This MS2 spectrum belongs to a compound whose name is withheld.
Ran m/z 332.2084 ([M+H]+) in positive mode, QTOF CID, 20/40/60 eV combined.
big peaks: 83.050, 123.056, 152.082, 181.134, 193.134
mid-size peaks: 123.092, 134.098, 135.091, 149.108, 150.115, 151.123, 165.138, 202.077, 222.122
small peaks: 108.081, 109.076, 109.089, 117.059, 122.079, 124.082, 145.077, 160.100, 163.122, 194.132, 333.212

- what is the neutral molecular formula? C17H25N5O2
- Tentative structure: CCc1cc(C(=O)NCC2CCOC2c2c(C)nn(C)c2C)[nH]n1
